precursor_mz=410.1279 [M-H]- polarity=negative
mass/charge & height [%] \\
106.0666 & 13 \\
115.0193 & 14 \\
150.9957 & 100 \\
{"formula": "C22H22ClN3O3", "precursor_ion": "C22H21ClN3O3-", "smiles": "Cc1ccc(NC(=O)CN2CCN(C(=O)c3cc4cc(Cl)ccc4o3)CC2)cc1", "name": "2-[4-(5-chloro-1-benzofuran-2-carbonyl)piperazin-1-yl]-N-(4-methylphenyl)acetamide", "instrument": "Bruker timsTOF Pro 2", "collision_energy": "60 eV", "ccs": "210.9"}
